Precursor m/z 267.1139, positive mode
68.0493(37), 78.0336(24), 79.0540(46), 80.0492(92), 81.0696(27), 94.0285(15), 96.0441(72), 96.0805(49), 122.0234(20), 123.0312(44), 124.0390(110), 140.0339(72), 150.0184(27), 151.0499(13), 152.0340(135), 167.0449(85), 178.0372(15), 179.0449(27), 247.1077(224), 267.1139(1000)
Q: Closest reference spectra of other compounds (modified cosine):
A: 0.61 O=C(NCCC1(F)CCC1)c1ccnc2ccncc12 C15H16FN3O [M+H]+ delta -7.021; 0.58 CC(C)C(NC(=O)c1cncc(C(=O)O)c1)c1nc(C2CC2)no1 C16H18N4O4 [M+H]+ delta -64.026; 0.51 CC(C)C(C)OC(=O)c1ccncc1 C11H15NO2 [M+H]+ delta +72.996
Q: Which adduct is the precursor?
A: [M+H]+
Q: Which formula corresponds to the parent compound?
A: C13H15FN2O3
Q: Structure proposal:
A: O=C(O)c1cncc(C(=O)NC2CCCCC2F)c1
Q: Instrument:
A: Orbitrap ID-X, MSn scans merged into one pseudo-MS2
Q: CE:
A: merged NCE 15/20/40/60
